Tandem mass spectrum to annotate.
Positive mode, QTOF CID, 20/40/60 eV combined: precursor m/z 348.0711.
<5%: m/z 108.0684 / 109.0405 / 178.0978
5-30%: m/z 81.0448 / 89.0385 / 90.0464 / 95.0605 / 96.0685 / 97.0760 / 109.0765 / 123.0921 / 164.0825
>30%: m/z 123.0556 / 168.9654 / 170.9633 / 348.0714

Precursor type [M+H]+; M(neutral) = 348.0711 - 1.0073 = 347.0638 Da.
Allowing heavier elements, C16H18BrN3O fits at +1.4 ppm (RDBE 9).
Can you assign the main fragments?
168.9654 C7H6Br+, loss of C9H13N3O
164.0825 C8H10N3O+, loss of C8H9Br
123.0556 C6H7N2O+, loss of C10H12BrN
97.0760 C5H9N2+, loss of C11H10BrNO
96.0685 C5H8N2+, loss of C11H11BrNO
95.0605 C5H7N2+, loss of C11H12BrNO
90.0464 C7H6+, loss of C9H13BrN3O
89.0385 C7H5+, loss of C9H14BrN3O
81.0448 C4H5N2+, loss of C12H14BrNO
Conclusion: N-[(3-bromophenyl)methyl]-N-cyclopropyl-1,3-dimethyl-1H-pyrazole-5-carboxamide, C16H18BrN3O, Cc1cc(C(=O)N(Cc2cccc(Br)c2)C2CC2)n(C)n1.
